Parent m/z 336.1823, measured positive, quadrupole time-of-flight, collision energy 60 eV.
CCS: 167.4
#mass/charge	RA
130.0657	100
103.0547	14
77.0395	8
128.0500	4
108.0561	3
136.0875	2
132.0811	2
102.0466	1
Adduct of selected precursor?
[M+H]+
Ion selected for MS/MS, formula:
C19H22N5O+
Which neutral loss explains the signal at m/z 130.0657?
C10H14N4O
Any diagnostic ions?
77.0395 = phenyl
Based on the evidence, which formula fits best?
C19H21N5O
What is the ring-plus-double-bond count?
12
Substructures:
amide, aniline nitrogen, benzene ring, indole
Structure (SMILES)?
O=C(Cn1ccc2ccccc21)N1CCCN(c2cccnn2)CC1
Name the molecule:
2-(1H-indol-1-yl)-1-[4-(pyridazin-3-yl)-1,4-diazepan-1-yl]ethan-1-one
